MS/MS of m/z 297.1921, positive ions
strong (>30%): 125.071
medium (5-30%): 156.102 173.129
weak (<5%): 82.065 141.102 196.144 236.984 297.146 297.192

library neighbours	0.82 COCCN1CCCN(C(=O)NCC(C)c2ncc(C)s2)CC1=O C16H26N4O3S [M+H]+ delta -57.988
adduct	[M+H]+
candidate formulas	C14H24N4O3 (-0.1 ppm), C12H26F2N4S (+0.7 ppm), C13H28O7 (+4.5 ppm); 6 CHNOPSFCl formulas within 5 ppm
formula	C14H24N4O3
fragments	173.129 C8H17N2O2+, 156.102 C8H14NO2+, 125.071 C6H9N2O+
smiles	CON1CCC(CC(=O)NC(C)c2nn(C)cc2O)CC1
instrument	Orbitrap ID-X
collision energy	NCE 20%
